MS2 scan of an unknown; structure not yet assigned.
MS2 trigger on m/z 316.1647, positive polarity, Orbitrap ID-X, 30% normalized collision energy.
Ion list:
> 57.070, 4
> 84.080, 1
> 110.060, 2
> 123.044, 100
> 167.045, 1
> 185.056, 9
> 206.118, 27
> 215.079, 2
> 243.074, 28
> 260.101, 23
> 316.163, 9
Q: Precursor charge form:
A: [M+H]+
Q: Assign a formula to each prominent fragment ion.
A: 260.101 C13H14N3O3+; 243.074 C13H11N2O3+; 123.044 C7H7O2+; 57.070 C4H9+
Q: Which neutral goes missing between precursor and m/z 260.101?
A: C4H8
Q: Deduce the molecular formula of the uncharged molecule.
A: C17H21N3O3
Q: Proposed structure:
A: Cc1ccc(OC2CCCN(C(=O)c3cc(C)oc3C)C2)nn1
